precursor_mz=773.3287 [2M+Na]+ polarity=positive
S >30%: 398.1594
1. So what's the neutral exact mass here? 375.1695
2. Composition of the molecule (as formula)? C21H21N5O2
3. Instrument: Bruker timsTOF Pro 2
4. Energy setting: 40 eV
5. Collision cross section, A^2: 277.2
